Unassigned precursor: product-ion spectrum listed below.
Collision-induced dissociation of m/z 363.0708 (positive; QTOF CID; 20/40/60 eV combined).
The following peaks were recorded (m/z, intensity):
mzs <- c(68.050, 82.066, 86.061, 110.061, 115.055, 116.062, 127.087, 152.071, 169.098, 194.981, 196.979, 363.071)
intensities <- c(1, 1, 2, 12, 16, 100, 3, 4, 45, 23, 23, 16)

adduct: [M+H]+
formula: C17H19BrN2O2
smiles: o1nc(C)c(CCC(=O)NC2CCc3c(Br)cccc32)c1C
